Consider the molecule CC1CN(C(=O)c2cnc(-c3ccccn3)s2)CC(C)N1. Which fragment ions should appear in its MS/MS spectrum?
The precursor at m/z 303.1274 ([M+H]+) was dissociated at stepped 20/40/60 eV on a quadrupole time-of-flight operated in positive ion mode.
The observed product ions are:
ABUNDANT (> 30 %): 161.017,189.012,303.129 | LESS ABUNDANT (5–30 %): 163.033 | LOW ABUNDANCE (≤ 5 %): 78.035,105.045,122.006,246.070
